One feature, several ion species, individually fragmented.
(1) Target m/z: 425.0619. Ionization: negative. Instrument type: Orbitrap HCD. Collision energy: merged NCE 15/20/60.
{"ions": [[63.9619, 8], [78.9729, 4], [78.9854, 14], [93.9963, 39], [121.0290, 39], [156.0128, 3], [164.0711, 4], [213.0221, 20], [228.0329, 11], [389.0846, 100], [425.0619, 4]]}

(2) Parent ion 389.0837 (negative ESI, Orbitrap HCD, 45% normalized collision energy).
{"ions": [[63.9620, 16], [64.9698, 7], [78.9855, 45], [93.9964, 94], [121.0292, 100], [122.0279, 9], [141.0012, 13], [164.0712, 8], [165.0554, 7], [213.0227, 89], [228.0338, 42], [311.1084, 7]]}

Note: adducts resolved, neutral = 390.0925 from 425.0619 as [M+Cl]-, 390.0910 from 389.0837 as [M-H]-.
- Which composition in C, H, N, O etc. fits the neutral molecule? C15H22N2O6S2
- Annotate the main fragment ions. from the [M-H]- precursor, 228.0338 C9H10NO4S-; 213.0227 C9H9O4S-; 121.0292 C7H5O2-; 93.9964 CH4NO2S-; 78.9855 CH3O2S-
- Structure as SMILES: c1ccc(S(=O)(=O)N2CCCC(NS(C)(=O)=O)C2)cc1C(=O)OCC
